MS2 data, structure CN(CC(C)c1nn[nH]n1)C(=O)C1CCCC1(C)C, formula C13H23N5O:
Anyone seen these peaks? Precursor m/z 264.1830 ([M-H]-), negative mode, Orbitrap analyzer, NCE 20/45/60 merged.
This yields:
42.0093(45);140.0939(23) (C5H10N5-);154.1233(25) (C9H16NO-);264.1830(100) (C13H22N5O-)
